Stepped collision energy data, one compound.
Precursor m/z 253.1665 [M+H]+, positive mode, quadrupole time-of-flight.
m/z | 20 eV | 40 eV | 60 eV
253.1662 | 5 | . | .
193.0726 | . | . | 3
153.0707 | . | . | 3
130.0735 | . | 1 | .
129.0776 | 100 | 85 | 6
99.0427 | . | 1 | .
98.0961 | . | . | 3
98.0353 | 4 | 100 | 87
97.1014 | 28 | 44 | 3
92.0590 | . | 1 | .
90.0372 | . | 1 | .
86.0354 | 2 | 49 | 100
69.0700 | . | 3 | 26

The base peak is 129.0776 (C4H9N4O+) when the collision energy is low and 86.0354 (C2H4N3O+) when it is high.
fragments: 129.0776 C4H9N4O+; 98.0353 C3H4N3O+; 97.1014 C7H13+; 86.0354 C2H4N3O+; 69.0700 C5H9+
formula: C12H20N4O2
smiles: CC1CCC(C(=O)N(C)Cc2n[nH]c(=O)[nH]2)CC1
